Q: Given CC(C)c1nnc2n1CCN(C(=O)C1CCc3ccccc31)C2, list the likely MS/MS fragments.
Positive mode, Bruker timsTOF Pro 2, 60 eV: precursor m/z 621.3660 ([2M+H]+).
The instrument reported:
{(117.0706, 297) <C9H9+>, (124.0888, 63) <C6H10N3+>, (167.1304, 519) <C8H15N4+>, (311.1861, 1000) <C18H23N4O+>}
Collision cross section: 249.7
